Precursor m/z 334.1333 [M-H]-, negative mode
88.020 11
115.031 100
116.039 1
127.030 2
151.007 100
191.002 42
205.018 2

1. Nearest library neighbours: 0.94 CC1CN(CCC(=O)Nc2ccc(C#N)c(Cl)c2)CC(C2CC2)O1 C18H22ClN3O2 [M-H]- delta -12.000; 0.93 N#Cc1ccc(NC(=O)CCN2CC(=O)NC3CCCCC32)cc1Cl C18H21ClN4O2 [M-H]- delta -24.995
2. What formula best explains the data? C17H22ClN3O2
3. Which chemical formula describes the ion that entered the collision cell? C17H21ClN3O2-
4. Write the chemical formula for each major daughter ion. 191.002 C9H4ClN2O-, 151.007 C7H4ClN2-, 115.031 C7H3N2-
5. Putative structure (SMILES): C(CO)C1CCCCN1CCC(=O)Nc1ccc(C#N)c(Cl)c1
6. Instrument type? Bruker timsTOF Pro 2
7. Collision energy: 60 eV
8. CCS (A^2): 181.0
